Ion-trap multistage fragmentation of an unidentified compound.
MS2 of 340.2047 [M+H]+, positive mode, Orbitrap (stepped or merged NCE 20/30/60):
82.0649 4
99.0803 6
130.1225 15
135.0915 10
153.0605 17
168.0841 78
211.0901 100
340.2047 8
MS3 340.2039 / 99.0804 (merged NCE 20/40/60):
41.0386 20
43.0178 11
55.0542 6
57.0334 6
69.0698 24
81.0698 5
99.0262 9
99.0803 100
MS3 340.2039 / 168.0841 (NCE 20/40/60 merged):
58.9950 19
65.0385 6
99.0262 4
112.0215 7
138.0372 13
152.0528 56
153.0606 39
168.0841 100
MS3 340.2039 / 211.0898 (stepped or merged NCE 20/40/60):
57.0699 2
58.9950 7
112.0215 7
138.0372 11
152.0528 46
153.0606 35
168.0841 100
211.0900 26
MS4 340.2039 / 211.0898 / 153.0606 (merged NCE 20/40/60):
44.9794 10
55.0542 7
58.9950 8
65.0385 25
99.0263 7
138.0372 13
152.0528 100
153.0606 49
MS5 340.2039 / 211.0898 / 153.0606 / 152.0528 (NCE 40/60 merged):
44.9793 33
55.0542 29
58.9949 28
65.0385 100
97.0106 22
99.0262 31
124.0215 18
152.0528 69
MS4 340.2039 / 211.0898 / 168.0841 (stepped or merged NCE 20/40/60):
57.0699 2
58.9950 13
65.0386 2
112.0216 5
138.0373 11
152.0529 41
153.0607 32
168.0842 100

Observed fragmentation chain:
C17H30N3O2S+, minus C11H19N3OS gives C6H11O+
C17H30N3O2S+, minus C8H16N2O2 gives C9H14NS+
C17H30N3O2S+, minus C7H15NO gives C10H15N2OS+, minus C2H4NO gives C8H11NS+, minus H gives C8H10NS+
C17H30N3O2S+, minus C7H15NO gives C10H15N2OS+, minus CHNO gives C9H14NS+
Empirical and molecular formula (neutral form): C17H29N3O2S
Molecular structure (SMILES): C(C)(NC(=O)N(C)CC1CCOCC1)c1nc(C(C)(C)C)cs1
